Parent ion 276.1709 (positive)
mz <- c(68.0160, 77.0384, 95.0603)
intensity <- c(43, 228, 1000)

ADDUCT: [M+H-CH3OH]+
CANDIDATE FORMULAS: C16H25N3O3 (+0.8 ppm), C9H25N9OS (-1.4 ppm), C14H30NO4P (-4.6 ppm), C16H28ClF2N (+6.5 ppm), C14H24F3N3O (+8.8 ppm); 14 CHNOPSFCl formulas within 10 ppm
FORMULA: C16H25N3O3
PRECURSOR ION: C15H22N3O2+
FRAGMENTS: 95.0603 C5H7N2+; 77.0384 C6H5+
SMILES: Cn1cc(CC(=O)N2CCOCC2C2CCCC2OC)cn1
INSTRUMENT: Bruker timsTOF Pro 2
COLLISION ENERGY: 60 eV
CCS: 161.5
